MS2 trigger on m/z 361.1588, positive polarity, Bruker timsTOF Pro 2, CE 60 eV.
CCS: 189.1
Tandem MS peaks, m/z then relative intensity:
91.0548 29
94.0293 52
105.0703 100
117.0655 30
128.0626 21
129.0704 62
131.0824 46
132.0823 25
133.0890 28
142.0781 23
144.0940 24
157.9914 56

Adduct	[M+H]+
Formula	C19H24N2O3S
Fragments	157.9914 C5H4NO3S+, 129.0704 C10H9+, 105.0703 C8H9+
Name	4-ethoxy-3-{[2-methyl-4-(4-methylphenyl)pyrrolidin-1-yl]sulfonyl}pyridine
Smiles	C1C(c2ccc(C)cc2)CN(S(=O)(=O)c2cnccc2OCC)C1C
